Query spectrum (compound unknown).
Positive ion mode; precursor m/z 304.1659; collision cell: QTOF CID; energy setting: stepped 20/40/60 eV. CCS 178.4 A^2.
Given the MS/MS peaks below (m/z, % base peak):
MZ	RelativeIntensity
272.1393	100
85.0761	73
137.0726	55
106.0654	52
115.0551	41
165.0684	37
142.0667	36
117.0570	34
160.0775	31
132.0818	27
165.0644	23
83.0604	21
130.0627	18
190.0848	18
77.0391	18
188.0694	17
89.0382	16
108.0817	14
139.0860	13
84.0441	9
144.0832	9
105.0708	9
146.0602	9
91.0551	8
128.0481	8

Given [M+H]+, one obtains M = 304.1659 - 1.0073 = 303.1586 Da.
Mass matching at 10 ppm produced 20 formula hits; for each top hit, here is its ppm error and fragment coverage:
C16H21N3O3 +1.1 ppm, 92%
C9H18FN9O2 +6.2 ppm, 85%
C12H17N9O +10.0 ppm, 91%
The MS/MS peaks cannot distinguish C16H21N3O3 from C12H17N9O. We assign C16H21N3O3 (+1.1 ppm error, RDBE 8).
Breaking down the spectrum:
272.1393 C15H18N3O2+, loss of methanol (CH4O)
160.0775 C10H10NO+, loss of C6H12N2O2
142.0667 C10H8N+, loss of C6H14N2O3
137.0726 C7H9N2O+, loss of C9H13NO2
117.0570 C8H7N+, loss of C8H15N2O3
106.0654 C7H8N+, loss of C9H14N2O3
85.0761 C4H9N2+, loss of C12H13NO3
Fragment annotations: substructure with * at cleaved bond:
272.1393 *Cc1cccc(NC(=O)CCc2nc(CCC)no2)c1
160.0775 *CCC(=O)Nc1cccc(C*)c1
137.0726 *CCc1nc(CCC)no1
106.0654 *Cc1cccc(N*)c1
Compound: N-[3-(methoxymethyl)phenyl]-3-(3-propyl-1,2,4-oxadiazol-5-yl)propanamide. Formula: C16H21N3O3. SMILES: c1(CCC)noc(CCC(=O)Nc2cccc(COC)c2)n1.
